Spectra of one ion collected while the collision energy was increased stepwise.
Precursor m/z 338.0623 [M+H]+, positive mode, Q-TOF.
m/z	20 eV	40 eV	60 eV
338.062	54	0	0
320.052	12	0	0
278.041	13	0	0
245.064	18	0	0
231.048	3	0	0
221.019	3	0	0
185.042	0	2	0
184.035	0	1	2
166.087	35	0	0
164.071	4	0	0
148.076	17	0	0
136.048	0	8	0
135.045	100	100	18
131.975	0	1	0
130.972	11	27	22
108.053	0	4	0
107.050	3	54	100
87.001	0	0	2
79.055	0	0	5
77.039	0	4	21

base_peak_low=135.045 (C8H7O2+); base_peak_high=107.050 (C7H7O+)
{"formula": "C16H16ClNO3S", "smiles": "c1(Cl)ccc(CCC(=O)N(C)Cc2ccc(C(=O)O)cc2)s1"}
